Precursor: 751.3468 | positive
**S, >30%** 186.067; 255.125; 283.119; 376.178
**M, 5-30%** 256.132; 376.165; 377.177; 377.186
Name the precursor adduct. [2M+H]+
What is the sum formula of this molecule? C21H21N5O2
Assign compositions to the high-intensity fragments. 283.119 C15H15N4O2+; 255.125 C14H15N4O+; 186.067 C10H8N3O+
Can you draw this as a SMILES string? O=C(Nc1ccccc1)C1CCCN1C(=O)c1ccc(Cn2cncn2)cc1
Which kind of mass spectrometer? Bruker timsTOF Pro 2
Which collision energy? 20/40/60 eV combined
CCS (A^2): 262.7
